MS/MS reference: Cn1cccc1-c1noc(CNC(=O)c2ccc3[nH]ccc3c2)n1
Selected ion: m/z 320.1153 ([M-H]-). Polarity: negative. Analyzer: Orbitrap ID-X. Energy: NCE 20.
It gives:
strong (>30%): 320.115
medium (5-30%): 120.056 133.051 155.061 159.056 171.056 177.077 214.062
